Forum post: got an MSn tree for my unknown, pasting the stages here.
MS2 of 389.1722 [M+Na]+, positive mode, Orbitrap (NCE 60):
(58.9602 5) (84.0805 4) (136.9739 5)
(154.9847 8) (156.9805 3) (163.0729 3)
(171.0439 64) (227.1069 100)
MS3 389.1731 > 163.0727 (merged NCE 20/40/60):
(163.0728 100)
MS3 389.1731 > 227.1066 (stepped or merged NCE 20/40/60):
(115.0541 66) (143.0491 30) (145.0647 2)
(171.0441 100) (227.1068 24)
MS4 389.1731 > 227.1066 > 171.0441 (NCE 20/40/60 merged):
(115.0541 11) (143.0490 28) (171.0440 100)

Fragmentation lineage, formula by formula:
C23H26NaO4+ -(C15H14O2)-> C8H12NaO2+
C23H26NaO4+ -(C8H11NaO2)-> C15H15O2+ -(C4H8)-> C11H7O2+
- Deduce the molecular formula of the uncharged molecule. C23H26O4
- Compound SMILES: CC1(C)CC(=O)C(C2C3=C(CC(C)(C)CC3=O)Oc3ccccc32)C(=O)C1
